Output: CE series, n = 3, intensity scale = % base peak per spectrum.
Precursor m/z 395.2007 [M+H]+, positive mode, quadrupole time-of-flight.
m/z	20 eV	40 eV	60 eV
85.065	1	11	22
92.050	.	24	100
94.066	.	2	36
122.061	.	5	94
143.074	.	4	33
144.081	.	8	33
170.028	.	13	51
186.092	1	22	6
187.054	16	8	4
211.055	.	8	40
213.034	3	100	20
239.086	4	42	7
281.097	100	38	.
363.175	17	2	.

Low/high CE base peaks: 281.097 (C13H17N2O3S+) / 92.050 (C6H6N+).
{"fragments": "363.175 C19H27N2O3S+; 281.097 C13H17N2O3S+; 186.092 C12H12NO+; 170.028 C7H8NO2S+; 144.081 C10H10N+; 143.074 C10H9N+; 122.061 C7H8NO+; 94.066 C6H8N+", "formula": "C20H30N2O4S", "name": "N-{3-[cyclohexyl(methyl)sulfamoyl]phenyl}-2-(1-methoxycyclobutyl)acetamide", "smiles": "C1CCCC(N(C)S(=O)(=O)c2cccc(NC(=O)CC3(OC)CCC3)c2)C1"}
